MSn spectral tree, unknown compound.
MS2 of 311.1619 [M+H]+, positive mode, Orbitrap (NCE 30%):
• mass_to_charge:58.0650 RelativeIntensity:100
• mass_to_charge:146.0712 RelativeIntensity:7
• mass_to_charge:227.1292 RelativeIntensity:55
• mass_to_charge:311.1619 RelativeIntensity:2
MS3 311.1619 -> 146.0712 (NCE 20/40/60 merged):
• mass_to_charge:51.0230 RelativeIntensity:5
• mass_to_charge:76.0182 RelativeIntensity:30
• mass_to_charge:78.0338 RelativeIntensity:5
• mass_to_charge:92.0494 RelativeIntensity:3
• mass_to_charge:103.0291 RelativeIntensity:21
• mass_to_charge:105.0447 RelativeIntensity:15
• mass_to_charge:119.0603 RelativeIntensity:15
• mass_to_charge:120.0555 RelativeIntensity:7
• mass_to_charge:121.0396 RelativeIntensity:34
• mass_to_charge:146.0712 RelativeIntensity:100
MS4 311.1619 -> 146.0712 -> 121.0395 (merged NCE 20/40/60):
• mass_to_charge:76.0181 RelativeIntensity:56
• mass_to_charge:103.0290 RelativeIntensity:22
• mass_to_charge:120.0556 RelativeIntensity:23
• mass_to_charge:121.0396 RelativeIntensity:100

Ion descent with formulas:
C16H19N6O+ -(C8H11N3O)-> C8H8N3+
1. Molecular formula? C16H18N6O
2. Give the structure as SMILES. Cc1nnc(CN2CC3CN(c4ccc(C#N)cn4)CC3C2)o1
